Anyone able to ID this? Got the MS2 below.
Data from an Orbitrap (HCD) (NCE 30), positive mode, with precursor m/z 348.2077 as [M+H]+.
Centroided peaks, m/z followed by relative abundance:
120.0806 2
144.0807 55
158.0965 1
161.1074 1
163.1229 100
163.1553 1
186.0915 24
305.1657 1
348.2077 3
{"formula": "C22H25N3O", "name": "3-(1-METHYL-1H-INDOL-5-YL)-1-(4-PHENYLPIPERAZIN-1-YL)PROPAN-1-ONE", "smiles": "Cn1ccc2cc(CCC(=O)N3CCN(c4ccccc4)CC3)ccc21"}
